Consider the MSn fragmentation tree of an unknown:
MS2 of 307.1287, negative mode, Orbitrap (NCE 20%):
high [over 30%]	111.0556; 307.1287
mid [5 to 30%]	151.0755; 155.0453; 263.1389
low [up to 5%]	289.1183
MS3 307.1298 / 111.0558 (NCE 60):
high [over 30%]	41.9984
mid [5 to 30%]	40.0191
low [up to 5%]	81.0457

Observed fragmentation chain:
C15H19N2O5-, minus C10H12O4 gives C5H7N2O-
ADDUCT	[M-H]-
FORMULA	C15H20N2O5
SMILES	COc1cc(CN2CCNC(=O)C2CC(=O)O)cc(OC)c1
